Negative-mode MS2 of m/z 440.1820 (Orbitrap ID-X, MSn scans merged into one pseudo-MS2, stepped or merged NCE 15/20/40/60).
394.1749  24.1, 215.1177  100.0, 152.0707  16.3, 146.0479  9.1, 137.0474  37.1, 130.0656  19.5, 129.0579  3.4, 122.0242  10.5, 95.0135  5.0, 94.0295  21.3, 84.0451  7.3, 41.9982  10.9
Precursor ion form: [M+HCOO]-
Candidate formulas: C18H29F3NO3P (+0.2 ppm), C22H25N3O4 (-1.8 ppm), C15H22FN9O3 (+2.1 ppm); 40 CHNOPSFCl formulas within 5 ppm
Write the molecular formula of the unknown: C22H25N3O4
Precursor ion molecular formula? C23H26N3O6-
Proposed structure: COc1cc(NC(=O)Nc2ccc3c(c2)CCCN3C(=O)C2CC2)cc(OC)c1
